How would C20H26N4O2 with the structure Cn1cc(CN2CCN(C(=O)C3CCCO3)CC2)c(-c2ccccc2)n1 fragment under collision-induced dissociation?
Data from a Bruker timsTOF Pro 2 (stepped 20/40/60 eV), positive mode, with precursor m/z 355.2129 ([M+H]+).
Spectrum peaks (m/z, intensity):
{103.055 [6], 115.054 [5], 116.050 [3], 127.055 [4], 130.065 [16], 143.071 [2], 144.081 [6], 154.065 [4] "C11H8N+", 155.063 [3], 156.068 [3] "C10H8N2+", 171.092 [100] "C11H11N2+"}
Ion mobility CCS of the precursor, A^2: 186.8
